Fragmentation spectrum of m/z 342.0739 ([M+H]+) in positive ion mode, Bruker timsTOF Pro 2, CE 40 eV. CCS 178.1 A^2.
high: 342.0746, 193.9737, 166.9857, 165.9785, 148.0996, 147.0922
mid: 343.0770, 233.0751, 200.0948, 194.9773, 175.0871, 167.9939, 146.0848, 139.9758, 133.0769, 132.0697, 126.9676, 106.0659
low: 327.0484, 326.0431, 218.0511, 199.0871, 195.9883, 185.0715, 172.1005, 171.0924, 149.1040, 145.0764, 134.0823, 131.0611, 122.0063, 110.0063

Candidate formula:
C17H15N3OS2
Structure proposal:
CN1CCN(C(=O)c2cnc(-c3cccs3)s2)c2ccccc21
